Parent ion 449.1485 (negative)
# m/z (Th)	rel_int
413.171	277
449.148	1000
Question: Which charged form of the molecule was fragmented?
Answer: [M+Cl]-
Question: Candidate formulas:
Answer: C20H28F2N2O3S (+0.6 ppm), C28H24F2O (-1.0 ppm), C23H30N2OS2 (-2.1 ppm), C17H27ClN6O4 (+2.1 ppm), C16H27F4N4O2P (-4.0 ppm); 63 CHNOPSFCl formulas within 5 ppm
Question: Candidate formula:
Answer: C20H28F2N2O3S
Question: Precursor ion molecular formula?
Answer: C20H28ClF2N2O3S-
Question: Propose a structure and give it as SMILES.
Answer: Cc1ccc(S(=O)(=O)N2CCCCC2)cc1C(=O)NCC1CCC(F)(F)CC1
Question: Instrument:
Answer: Orbitrap ID-X
Question: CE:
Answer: 20% (normalized)
